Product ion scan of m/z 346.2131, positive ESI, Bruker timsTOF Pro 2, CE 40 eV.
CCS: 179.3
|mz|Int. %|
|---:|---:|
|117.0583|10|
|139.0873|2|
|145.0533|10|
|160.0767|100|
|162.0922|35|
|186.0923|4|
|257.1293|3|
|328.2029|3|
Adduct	[M+H]+
Formula	C19H27N3O3
Fragments	162.0922 C10H12NO+; 160.0767 C10H10NO+; 145.0533 C9H7NO+; 117.0583 C8H7N+
Groups	amide, alcohol, methoxy, tertiary amine, benzene ring, indole, piperazine
Smiles	COc1ccc2c(ccn2CC(=O)N2CCN(CC(C)(C)O)CC2)c1
